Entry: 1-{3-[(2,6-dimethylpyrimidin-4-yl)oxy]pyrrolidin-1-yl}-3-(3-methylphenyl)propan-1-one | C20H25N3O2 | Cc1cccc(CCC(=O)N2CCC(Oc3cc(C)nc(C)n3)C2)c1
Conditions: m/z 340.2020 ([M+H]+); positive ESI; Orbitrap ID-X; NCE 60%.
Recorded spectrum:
Dominant (over 30%): 70.065; 84.044; 125.070
Intermediate (5 to 30%): 105.069; 119.085; 165.113; 176.093
Minor (up to 5%): 42.034; 137.082; 178.078; 191.129
